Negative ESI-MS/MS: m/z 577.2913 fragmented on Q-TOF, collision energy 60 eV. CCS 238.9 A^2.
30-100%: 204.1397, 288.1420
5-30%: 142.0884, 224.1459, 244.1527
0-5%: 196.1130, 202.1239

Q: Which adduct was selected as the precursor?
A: [2M-H]-
Q: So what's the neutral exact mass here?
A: 289.1489
Q: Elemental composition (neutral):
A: C14H21F2NO3
Q: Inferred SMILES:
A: O=C(O)CC1CCN(C(=O)C2CCC(F)(F)CC2)CC1
